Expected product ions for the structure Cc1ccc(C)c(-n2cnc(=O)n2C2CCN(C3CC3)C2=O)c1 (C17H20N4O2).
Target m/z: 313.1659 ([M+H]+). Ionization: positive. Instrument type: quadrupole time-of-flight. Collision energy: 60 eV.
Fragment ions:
msms = [
    (77.039, 94, "C6H5+"),
    (79.054, 60, "C6H7+"),
    (91.054, 37, "C7H7+"),
    (93.070, 22, "C7H9+"),
    (96.081, 14, "C6H10N+"),
    (103.055, 61, "C8H7+"),
    (105.070, 81, "C8H9+"),
    (120.081, 45),
    (121.065, 22),
    (130.065, 31),
    (131.061, 70),
    (131.073, 18),
    (132.069, 100),
    (132.081, 25),
    (145.077, 20),
    (146.061, 16),
    (147.092, 63),
    (148.063, 19),
    (190.098, 31, "C10H12N3O+")
]
